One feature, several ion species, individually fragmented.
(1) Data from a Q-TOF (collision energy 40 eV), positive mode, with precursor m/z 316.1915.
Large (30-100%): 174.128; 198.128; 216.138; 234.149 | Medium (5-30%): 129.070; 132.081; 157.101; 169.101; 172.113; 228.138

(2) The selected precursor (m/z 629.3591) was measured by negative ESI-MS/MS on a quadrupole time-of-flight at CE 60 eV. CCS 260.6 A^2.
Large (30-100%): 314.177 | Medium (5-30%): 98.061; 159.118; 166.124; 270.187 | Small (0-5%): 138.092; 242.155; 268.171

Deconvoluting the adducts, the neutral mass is 315.1842 from 316.1915 as [M+H]+; 315.1832 from 629.3591 as [2M-H]-.
- Neutral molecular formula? C19H25NO3
- Fragment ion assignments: from the [M+H]+ precursor, 234.149 C14H20NO2+, 216.138 C14H18NO+, 198.128 C14H16N+, 174.128 C12H16N+, 129.070 C10H9+
- SMILES: c1ccccc1C(CC(=O)O)C1CCN(C(=O)C2CCC2)CC1
